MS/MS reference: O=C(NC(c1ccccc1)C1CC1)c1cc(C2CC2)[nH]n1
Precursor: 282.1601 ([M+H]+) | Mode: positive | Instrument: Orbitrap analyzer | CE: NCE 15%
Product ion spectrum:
tall, >30%: 131.0854 [C10H11+]. medium, 5-30%: 152.0817 [C7H10N3O+]	164.0818 [C8H10N3O+]	282.1600 [C17H20N3O+]. short, <5%: 135.0553 [C7H7N2O+]	148.1119 [C10H14N+].
